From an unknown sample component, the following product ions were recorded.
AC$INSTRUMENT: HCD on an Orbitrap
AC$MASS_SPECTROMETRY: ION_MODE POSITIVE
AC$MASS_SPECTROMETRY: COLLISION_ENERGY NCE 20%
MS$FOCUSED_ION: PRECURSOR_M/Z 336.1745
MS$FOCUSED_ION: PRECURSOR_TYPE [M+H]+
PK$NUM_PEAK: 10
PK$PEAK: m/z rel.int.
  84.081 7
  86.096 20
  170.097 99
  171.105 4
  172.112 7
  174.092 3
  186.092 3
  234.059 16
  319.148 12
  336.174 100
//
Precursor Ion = C17H26N3O2S+
Formula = C17H25N3O2S
Rdbe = 7
Class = Naphthalene sulfonic acids and derivatives
Groups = primary amine, aniline nitrogen, sulfonamide, benzene ring
Name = Dansylcadaverine
Smiles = CN(C)c1cccc2c(S(=O)(=O)NCCCCCN)cccc12
